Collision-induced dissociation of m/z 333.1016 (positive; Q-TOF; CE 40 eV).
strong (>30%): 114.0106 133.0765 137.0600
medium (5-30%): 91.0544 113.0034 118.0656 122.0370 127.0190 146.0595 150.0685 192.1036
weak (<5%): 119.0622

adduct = [M+H]+
neutral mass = 332.0928
precursor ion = C17H18ClN2O3+
fragments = 137.0600 C8H9O2+, 133.0765 C8H9N2+, 114.0106 C5H5ClN+
diagnostic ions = 91.0544 = benzyl/tropylium
formula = C17H17ClN2O3
rdbe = 10
groups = amide, phenol, methoxy, benzene ring, pyridine, aryl chloride
smiles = COc1cc(CN(C(=O)c2ccncc2Cl)C2CC2)ccc1O
